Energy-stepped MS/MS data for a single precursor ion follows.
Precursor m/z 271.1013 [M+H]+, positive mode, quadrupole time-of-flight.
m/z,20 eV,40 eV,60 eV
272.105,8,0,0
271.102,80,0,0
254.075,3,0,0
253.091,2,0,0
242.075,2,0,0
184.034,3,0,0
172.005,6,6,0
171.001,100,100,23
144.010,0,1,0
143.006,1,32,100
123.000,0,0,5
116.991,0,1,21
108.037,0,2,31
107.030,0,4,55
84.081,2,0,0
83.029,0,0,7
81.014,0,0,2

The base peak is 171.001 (C8H5ClFO+) when the collision energy is low and 143.006 (C7H5ClF+) when it is high.
1. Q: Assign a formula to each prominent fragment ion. 171.001 C8H5ClFO+, 143.006 C7H5ClF+, 108.037 C7H5F+, 107.030 C7H4F+
2. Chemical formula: C13H16ClFN2O
3. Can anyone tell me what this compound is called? 1-[1-(2-chloro-4-fluoro-5-methylbenzoyl)pyrrolidin-3-yl]methanamine
4. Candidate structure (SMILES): Cc1cc(C(=O)N2CCC(CN)C2)c(Cl)cc1F
